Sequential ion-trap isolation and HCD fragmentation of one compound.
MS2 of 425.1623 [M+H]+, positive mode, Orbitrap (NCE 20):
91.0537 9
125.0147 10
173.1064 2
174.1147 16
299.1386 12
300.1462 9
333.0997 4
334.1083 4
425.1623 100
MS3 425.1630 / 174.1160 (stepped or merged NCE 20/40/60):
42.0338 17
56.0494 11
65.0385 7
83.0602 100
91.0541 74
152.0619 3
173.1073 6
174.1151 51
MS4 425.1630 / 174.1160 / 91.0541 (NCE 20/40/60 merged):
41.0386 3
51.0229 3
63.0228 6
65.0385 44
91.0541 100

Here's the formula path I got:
C24H26ClN2O3+, minus C13H12ClO3 gives C11H14N2+, minus C4H7N2 gives C7H7+
From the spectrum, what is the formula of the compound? C24H25ClN2O3
SMILES: O=c1cc(CN2CCN(Cc3ccccc3)CC2)occ1OCc1cccc(Cl)c1
